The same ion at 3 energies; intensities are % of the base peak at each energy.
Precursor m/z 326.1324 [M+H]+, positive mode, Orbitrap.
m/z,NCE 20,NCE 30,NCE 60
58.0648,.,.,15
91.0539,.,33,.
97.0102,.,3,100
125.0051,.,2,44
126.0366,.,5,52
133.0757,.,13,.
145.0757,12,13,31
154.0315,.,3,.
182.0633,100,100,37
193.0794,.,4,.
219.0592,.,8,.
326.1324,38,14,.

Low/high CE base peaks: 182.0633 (C9H12NOS+) / 97.0102 (C5H5S+).
FORMULA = C18H19N3OS
SMILES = O=C(Cc1cccs1)NCCCn1ccnc1-c1ccccc1
